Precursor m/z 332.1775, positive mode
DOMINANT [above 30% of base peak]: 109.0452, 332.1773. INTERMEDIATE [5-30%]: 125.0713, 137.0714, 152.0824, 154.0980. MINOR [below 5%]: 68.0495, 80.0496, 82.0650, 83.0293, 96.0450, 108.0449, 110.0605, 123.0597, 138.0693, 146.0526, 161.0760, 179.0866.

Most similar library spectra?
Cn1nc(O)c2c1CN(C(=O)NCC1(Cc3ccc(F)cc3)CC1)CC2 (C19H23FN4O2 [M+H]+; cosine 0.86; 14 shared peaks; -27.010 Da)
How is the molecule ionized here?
[M+H]+
Formulas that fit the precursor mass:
C18H22FN3O2 (+1.9 ppm), C10H21N9O4 (-4.3 ppm), C13H22F5N3O (+5.8 ppm); 37 CHNOPSFCl formulas within 10 ppm
Formula:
C18H22FN3O2
Formula, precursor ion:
C18H23FN3O2+
Q: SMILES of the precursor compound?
CC(CC(=O)N1CCc2c(O)nn(C)c2C1)Cc1cccc(F)c1
MS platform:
Bruker timsTOF Pro 2
Which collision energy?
stepped 20/40/60 eV
Collision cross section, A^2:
171.8
